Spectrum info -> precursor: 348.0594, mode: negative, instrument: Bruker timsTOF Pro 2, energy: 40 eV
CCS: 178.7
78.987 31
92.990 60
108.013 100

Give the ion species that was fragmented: [M-H]-
Possible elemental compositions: C20H13FNO2P (-0.3 ppm), C14H21ClNO3PS (-0.4 ppm), C13H17ClFN3O3S (+1.0 ppm), C8H17F2N5O4S2 (-6.7 ppm), C9H21FN3O4PS2 (-8.1 ppm); 106 CHNOPSFCl formulas within 10 ppm
Which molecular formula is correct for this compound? C13H17ClFN3O3S
Which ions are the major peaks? 108.013 C2H6NO2S-; 78.987 CH3O2S-
Q: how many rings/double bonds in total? 6
Write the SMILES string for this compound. CNS(=O)(=O)CC(=O)NC1CCN(c2ccc(F)c(Cl)c2)C1
